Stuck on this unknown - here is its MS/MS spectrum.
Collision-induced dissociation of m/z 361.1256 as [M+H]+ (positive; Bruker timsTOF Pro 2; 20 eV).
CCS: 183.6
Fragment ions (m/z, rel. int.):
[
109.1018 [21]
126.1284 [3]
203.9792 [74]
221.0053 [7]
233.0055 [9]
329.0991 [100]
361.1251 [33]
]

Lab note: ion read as [M+H]+, so M = 361.1256 - 1.0073 = 360.1183 Da.
Candidates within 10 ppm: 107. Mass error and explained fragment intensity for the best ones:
C15H24N2O4S2 +1.6 ppm, 100%
C9H22Cl2N8O3 -2.4 ppm, 100%
C10H17ClN10O3 +2.7 ppm, 100%
C17H23Cl2FN2O +3.3 ppm, 100%
No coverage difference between C15H24N2O4S2 and C9H22Cl2N8O3 was observed; formula = C15H24N2O4S2 (+1.6 ppm, RDBE 5).
Subformula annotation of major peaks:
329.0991 C14H21N2O3S2+, loss of methanol (CH4O)
203.9792 C6H6NO3S2+, loss of C9H19NO
109.1018 C8H13+, loss of C7H12N2O4S2
Possible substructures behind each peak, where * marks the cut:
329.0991 *CC1(CCC)CCCN1C(=O)c1sc(S(N)(=O)=O)cc1C
203.9792 *C(=O)c1sc(S(N)(=O)=O)cc1C
Record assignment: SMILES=CCCC1(COC)CCCN1C(=O)c1sc(S(N)(=O)=O)cc1C; formula=C15H24N2O4S2
